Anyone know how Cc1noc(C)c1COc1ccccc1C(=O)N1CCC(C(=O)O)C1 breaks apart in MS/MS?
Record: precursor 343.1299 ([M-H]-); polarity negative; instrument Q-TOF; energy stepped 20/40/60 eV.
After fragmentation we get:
High, above 30% of base peak: [234.0776 [C12H12NO4-], 190.0879 [C11H12NO2-], 136.0409 [C7H6NO2-]]
Mid, 5-30%: [93.0347 [C6H5O-], 343.1311 [C18H19N2O5-], 118.0303 [C7H4NO-], 149.0481 [C8H7NO2-]]
Low, below 5%: [91.0189 [C6H3O-], 114.0564 [C5H8NO2-], 216.0666 [C12H10NO3-]]
Collision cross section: 180.8
